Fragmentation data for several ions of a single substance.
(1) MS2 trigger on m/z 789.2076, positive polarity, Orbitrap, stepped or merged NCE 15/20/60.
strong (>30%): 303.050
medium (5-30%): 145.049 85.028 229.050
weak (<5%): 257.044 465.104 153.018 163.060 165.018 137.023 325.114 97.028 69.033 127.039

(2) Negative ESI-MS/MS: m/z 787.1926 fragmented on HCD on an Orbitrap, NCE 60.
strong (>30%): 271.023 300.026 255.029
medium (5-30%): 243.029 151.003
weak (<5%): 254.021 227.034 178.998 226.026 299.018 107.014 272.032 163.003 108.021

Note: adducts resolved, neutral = 788.2003 from 789.2076 as [M+H]+, 788.1999 from 787.1926 as [M-H]-.
Formula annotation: C33H40O22
Q: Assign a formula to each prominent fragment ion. from the [M-H]- precursor, 300.026 C15H8O7-, 271.023 C14H7O6-, 255.029 C14H7O5-, 254.021 C14H6O5-, 151.003 C7H3O4-
Chemotaxonomic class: Flavonoids / Flavonoid glycosides
Origin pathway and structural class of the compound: Shikimates and Phenylpropanoids / Flavonoids
Suggested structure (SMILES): O=c1c(OC2OC(CO)C(O)C(O)C2OC2OC(CO)C(O)C(O)C2OC2OC(CO)C(O)C(O)C2O)c(-c2ccc(O)c(O)c2)oc2cc(O)cc(O)c12
